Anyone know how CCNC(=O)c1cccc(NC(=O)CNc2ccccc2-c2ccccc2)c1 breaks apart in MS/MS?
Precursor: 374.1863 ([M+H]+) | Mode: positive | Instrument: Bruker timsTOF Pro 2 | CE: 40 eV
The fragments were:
182.0969 100
165.0703 24
180.0814 12
181.0889 9
167.0735 7
165.1030 3
94.0661 2
CCS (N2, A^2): 193.6
